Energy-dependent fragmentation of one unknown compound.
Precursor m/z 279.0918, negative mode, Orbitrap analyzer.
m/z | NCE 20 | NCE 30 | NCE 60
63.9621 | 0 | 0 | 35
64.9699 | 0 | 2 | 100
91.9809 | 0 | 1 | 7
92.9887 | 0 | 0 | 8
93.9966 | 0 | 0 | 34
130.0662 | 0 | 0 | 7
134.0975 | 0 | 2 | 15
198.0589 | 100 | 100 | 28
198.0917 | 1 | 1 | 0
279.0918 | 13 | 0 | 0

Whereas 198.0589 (C9H12NO2S-) is the most intense fragment under gentle conditions, 64.9699 (HO2S-) prevails under harsh ones.
1. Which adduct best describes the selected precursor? [M-H]-
2. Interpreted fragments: 198.0589 C9H12NO2S-, 93.9966 CH4NO2S-, 64.9699 HO2S-, 63.9621 O2S-
3. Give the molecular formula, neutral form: C12H16N4O2S
4. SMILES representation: C(c1ncn[nH]1)N(C)S(=O)(=O)c1ccc(C)cc1C
